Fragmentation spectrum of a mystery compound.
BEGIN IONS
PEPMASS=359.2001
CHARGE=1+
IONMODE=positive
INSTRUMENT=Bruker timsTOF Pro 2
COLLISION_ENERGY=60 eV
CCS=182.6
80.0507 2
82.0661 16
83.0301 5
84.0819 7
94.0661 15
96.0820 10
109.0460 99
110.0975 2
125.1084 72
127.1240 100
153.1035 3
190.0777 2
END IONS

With [M+H]+ as the ion type, we get M = 359.2001 - 1.0073 = 358.1928.
Formula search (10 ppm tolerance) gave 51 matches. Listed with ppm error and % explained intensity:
C18H23FN6O +3.0 ppm, 100%
C15H27FN6OS -6.4 ppm, 100%
C17H27FN2O5 +6.8 ppm, 100%
Equal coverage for C18H23FN6O and C17H27FN2O5 in the MS/MS; the formula we report is C18H23FN6O (+3.0 ppm, RDBE 10).
Assigned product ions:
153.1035 C8H13N2O+, loss of C10H11FN4
127.1240 C7H15N2+, loss of C11H9FN4O
125.1084 C7H13N2+, loss of C11H11FN4O
109.0460 C7H6F+, loss of C11H18N6O; fluorobenzyl
96.0820 C6H10N+, loss of C12H14FN5O
84.0819 C5H10N+, loss of C13H14FN5O
82.0661 C5H8N+, loss of C13H16FN5O
Cleavage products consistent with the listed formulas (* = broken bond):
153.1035 *C(=O)N1CC2CN(C)CC2C1
127.1240 *N1CC2CN(C)CC2C1
125.1084 *N1CC2CN(C)CC2C1
109.0460 *Cc1cccc(F)c1
ID: N1(C)CC2CN(C(=O)NCc3ncn(Cc4cccc(F)c4)n3)CC2C1  FORMULA: C18H23FN6O
